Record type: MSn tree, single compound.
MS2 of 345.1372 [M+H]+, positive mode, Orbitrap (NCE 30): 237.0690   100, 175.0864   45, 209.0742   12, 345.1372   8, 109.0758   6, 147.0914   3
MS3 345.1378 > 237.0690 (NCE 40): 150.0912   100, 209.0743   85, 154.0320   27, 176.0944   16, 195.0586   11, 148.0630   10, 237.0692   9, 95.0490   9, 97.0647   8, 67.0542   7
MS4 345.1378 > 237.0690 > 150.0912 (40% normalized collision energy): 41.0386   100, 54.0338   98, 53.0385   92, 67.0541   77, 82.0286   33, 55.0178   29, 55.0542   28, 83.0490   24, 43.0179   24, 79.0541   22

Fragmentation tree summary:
C17H21N4O2S+ -(C6H8N2)-> C11H13N2O2S+
FORMULA: C17H20N4O2S
SMILES: Cc1cccnc1NC(=O)CC1CSc2nc(C(C)C)cc(=O)n21
